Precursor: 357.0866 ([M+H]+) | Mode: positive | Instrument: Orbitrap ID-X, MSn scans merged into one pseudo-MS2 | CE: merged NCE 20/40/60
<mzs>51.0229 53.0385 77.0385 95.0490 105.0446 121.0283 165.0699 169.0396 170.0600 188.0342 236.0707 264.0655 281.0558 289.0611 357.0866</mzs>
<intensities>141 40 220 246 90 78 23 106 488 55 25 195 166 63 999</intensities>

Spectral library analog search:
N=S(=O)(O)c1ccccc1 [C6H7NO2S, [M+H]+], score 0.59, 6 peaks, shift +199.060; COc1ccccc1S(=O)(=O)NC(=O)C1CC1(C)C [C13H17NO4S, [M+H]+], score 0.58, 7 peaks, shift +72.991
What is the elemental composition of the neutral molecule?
C21H12N2O4
SMILES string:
n1(-c2ccccc2)c(-c2ccco2)nc2oc3ccccc3c(=O)c2c1=O
